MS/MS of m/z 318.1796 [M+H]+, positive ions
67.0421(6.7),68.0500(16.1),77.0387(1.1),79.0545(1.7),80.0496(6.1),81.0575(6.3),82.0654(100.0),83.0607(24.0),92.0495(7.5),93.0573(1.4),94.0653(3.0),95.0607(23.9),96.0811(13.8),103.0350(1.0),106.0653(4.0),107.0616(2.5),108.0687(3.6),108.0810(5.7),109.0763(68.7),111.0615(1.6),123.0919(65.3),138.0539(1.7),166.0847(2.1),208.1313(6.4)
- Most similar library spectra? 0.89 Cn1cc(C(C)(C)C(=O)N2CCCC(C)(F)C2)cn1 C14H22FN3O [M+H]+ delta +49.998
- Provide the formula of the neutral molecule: C15H22F3N3O
- Tentative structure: Cn1cc(C(C)(C)C(=O)N2CCCC(CC(F)(F)F)C2)cn1
- Instrument: Bruker timsTOF Pro 2
- CE: 60 eV
- CCS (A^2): 172.4
